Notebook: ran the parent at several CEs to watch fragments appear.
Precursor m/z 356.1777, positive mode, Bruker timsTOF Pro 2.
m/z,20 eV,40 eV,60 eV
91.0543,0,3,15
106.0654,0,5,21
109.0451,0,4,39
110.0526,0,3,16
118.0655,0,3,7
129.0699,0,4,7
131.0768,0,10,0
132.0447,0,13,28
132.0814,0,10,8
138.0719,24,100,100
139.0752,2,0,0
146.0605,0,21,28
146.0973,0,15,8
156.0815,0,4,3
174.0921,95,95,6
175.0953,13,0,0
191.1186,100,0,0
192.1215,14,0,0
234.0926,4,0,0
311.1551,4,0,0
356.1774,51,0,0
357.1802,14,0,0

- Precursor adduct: [M+H]+
- What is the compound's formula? C20H22FN3O2
- What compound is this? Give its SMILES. Cc1cc(F)ccc1NCC(=O)NCc1cccc(NC(=O)C2CC2)c1
- Known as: N-[3-({2-[(4-fluoro-2-methylphenyl)amino]acetamido}methyl)phenyl]cyclopropanecarboxamide
